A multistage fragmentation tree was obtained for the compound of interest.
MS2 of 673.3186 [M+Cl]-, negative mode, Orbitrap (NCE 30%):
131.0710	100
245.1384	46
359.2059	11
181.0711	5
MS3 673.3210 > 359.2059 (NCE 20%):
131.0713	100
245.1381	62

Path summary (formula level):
C30H54ClO14- -(C12H23ClO7)-> C18H31O7-
Question: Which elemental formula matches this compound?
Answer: C30H54O14
Question: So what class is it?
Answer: Organic acids and derivatives > Peptidomimetics > Depsipeptides
Question: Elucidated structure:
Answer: CCC(C)C(O)C(=O)OC(C(=O)OC(C(=O)OC(C(=O)OCC(O)C(O)C(O)C(O)CO)C(C)CC)C(C)CC)C(C)CC
